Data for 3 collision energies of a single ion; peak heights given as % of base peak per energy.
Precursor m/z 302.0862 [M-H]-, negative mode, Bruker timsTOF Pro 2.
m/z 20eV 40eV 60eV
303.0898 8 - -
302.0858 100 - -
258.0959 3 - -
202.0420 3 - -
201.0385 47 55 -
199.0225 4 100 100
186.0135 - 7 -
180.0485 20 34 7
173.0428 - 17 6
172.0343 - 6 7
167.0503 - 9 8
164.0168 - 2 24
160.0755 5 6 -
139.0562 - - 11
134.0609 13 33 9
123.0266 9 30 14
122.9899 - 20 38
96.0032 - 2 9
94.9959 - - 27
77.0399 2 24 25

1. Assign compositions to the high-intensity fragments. 180.0485 C9H10NOS-, 164.0168 C8H6NOS-, 134.0609 C8H8NO-, 123.0266 C7H7S-, 94.9959 C5H3S-, 77.0399 C6H5-
2. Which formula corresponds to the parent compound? C16H17NO3S
3. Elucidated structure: CC(Cc1ccsc1)N(C)C(=O)c1cccc(C(=O)O)c1
